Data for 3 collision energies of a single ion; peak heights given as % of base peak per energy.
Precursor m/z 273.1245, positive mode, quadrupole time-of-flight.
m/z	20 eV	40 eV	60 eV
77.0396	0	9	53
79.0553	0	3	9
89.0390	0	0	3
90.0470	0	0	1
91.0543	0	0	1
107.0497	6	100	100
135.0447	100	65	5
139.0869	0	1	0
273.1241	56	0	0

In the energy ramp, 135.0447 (C8H7O2+) starts as the base peak and 107.0497 (C7H7O+) ends as it.
Q: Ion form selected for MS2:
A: [M+H]+
Q: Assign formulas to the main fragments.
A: 135.0447 C8H7O2+, 107.0497 C7H7O+, 77.0396 C6H5+
Q: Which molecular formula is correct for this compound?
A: C15H16N2O3
Q: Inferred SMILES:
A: CC(C)c1cc(=O)n(Cc2ccc(C(=O)O)cc2)cn1
